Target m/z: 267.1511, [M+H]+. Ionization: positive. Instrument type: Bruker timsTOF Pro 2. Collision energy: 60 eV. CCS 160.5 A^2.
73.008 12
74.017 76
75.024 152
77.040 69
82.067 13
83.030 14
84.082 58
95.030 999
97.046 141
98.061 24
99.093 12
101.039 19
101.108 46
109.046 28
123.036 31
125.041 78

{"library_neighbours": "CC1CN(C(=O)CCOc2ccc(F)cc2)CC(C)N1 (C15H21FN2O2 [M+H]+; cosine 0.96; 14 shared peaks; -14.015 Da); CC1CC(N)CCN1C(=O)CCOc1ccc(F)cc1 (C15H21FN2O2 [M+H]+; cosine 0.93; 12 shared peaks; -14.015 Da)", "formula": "C14H19FN2O2", "fragments": "125.041 C7H6FO+, 101.108 C5H13N2+, 97.046 C6H6F+, 95.030 C6H4F+, 84.082 C5H10N+", "diagnostic_ions": "109.046 = fluorobenzyl", "smiles": "CC1CN(C(=O)CCOc2ccc(F)cc2)CCN1"}
